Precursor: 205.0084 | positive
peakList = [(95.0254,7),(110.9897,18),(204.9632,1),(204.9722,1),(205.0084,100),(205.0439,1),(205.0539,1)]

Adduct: [M+H]+
Formula: C7H9O3PS
Fragments: 110.9897 C5H3OS+
Smiles: OC(=O)c1ccc(P(C)(C)=O)s1
Name: 5-(Dimethylphosphoryl)thiophene-2-carboxylic acid
Instrument: Orbitrap ID-X
Collision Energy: NCE 20%
